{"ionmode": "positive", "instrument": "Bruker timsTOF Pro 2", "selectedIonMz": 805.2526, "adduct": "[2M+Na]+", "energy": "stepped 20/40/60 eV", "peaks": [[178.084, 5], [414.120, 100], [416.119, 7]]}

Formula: C19H22ClN3O4
Fragments: 178.084 C8H13NNaO2+
Smiles: Cc1c(C(=O)N(CCC(=O)O)C2CCOCC2)cnn1-c1ccccc1Cl
